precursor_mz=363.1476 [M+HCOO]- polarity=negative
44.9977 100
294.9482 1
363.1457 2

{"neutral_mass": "318.1492", "candidate_formulas": "C16H19FN4O2 (+0.6 ppm), C12H24F2O7 (+1.2 ppm), C9H19FN10S (-1.5 ppm); 18 CHNOPSFCl formulas within 5 ppm", "formula": "C16H19FN4O2", "smiles": "Cc1cc(F)ccc1C(O)Cn1cc(CN2CCCC2=O)nn1", "instrument": "Orbitrap ID-X", "collision_energy": "NCE 15"}
